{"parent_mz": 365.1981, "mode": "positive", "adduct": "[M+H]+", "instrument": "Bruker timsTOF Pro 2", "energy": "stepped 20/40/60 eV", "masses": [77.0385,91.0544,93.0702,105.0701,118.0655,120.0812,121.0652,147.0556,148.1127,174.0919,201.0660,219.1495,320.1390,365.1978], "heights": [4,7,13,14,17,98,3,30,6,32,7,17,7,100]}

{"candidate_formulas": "C21H24N4O2 (+2.5 ppm), C12H27F3N4O5 (-6.9 ppm), C14H29N4O5P (+9.0 ppm); 49 CHNOPSFCl formulas within 10 ppm", "formula": "C21H24N4O2", "rdbe": "12", "smiles": "CN(C)Cc1ccccc1CNC(=O)CCn1cnc2ccccc2c1=O", "name": "N-({2-[(dimethylamino)methyl]phenyl}methyl)-3-(4-oxo-3,4-dihydroquinazolin-3-yl)propanamide"}
